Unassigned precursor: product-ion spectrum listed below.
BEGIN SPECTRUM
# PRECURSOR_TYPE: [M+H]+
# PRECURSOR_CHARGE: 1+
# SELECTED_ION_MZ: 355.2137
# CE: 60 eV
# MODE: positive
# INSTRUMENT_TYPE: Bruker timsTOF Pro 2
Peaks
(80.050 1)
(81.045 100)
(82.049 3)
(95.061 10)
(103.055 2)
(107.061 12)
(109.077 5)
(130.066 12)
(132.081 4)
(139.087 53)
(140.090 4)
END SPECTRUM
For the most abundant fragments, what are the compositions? 139.087 C7H11N2O+, 130.066 C9H8N+, 81.045 C4H5N2+. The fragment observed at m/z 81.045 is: C4H5N2+. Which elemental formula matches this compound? C20H26N4O2. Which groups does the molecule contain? amide; methoxy; tertiary amine; benzene ring; pyrazole. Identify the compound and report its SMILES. COCCn1cc(CN2Cc3ccccc3CC2C(=O)NC2CC2)cn1. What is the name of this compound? (3S)-N-cyclopropyl-2-{[1-(2-methoxyethyl)-1H-pyrazol-4-yl]methyl}-1,2,3,4-tetrahydroisoquinoline-3-carboxamide.
